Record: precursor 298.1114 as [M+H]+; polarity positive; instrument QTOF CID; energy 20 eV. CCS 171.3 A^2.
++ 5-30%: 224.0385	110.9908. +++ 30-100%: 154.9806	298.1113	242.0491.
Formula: C14H19NO4S. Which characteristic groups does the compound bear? carboxylic acid, amide, pyrrolidine, thiophene. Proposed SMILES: CC(C)COC1CCN(C(=O)c2ccc(C(=O)O)s2)C1. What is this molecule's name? 5-[3-(2-methylpropoxy)pyrrolidine-1-carbonyl]thiophene-2-carboxylic acid.
